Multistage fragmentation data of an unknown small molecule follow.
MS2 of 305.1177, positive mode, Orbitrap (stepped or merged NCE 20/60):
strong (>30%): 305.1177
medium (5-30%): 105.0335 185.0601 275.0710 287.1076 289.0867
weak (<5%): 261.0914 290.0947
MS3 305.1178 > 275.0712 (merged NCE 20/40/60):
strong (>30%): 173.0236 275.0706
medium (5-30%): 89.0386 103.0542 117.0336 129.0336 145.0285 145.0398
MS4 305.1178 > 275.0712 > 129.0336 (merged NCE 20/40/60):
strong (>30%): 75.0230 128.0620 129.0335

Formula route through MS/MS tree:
C20H17O3+ -(C2H6)-> C18H11O3+
Which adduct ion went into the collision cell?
[M+H]+
From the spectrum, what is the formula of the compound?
C20H16O3
Tentative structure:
CC1(C)C=Cc2c(ccc3c(=O)cc(-c4ccccc4)oc23)O1
What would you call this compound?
8,8-Dimethyl-2-phenyl-4H,8H-benzo(1,2-b:3,4-b')dipyran-4-one
Taxa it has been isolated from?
Lonchocarpus subglaucescens
